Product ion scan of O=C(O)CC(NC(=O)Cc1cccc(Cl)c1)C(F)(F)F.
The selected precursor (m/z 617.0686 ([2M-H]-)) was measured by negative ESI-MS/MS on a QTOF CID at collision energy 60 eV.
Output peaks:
Mz = [156.028,244.034,92.031,95.011,308.031,204.022,150.996]
rel_int = [100,20,8,7,4,3,3]
CCS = 223.5
